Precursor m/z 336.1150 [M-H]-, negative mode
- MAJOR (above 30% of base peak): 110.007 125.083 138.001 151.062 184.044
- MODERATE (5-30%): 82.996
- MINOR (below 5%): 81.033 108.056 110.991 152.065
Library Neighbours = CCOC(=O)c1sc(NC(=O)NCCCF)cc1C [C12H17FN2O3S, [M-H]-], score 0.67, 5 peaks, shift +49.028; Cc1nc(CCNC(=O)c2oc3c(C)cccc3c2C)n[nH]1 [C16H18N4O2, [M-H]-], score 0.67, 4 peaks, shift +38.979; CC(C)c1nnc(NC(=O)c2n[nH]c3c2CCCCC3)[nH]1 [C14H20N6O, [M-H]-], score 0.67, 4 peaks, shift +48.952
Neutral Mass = 337.1209
Formula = C14H19N5O3S
Smiles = CCOC(=O)c1sc(NC(=O)NCCCc2nc[nH]n2)cc1C
Instrument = Bruker timsTOF Pro 2
Collision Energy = 20/40/60 eV combined
Ccs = 194.3
